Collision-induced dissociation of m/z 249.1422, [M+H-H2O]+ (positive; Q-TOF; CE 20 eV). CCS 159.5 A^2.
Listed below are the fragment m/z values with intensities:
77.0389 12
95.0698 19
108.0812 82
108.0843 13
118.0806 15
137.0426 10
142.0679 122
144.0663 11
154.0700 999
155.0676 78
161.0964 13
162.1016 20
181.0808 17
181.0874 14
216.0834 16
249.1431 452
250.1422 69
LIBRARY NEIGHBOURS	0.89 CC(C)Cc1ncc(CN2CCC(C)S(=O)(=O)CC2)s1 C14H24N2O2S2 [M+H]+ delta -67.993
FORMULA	C14H22N2OS
FRAGMENTS	154.0700 C8H12NS+, 142.0679 C7H12NS+, 108.0812 C7H10N+
SMILES	CC(C)(C)c1csc(CN2CC(O)(C3CC3)C2)n1
